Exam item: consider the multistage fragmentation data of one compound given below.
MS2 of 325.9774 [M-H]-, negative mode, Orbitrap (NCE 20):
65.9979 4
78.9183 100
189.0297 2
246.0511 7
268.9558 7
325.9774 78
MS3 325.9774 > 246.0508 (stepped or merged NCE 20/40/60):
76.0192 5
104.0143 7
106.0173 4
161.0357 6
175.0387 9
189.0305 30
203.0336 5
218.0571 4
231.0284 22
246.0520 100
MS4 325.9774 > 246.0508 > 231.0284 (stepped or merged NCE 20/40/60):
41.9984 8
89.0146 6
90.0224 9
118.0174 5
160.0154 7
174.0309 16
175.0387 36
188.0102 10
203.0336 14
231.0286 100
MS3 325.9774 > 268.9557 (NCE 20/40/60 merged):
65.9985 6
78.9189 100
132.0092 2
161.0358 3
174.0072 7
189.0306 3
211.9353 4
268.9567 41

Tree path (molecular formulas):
C11H9BrN3O4- -(BrH)-> C11H8N3O4- -(CH3)-> C10H5N3O4-
C11H9BrN3O4- -(C2H3NO)-> C9H6BrN2O3-
formula: C11H10BrN3O4
smiles: Cn1c(NC(=O)c2ccc(Br)o2)cc(=O)n(C)c1=O
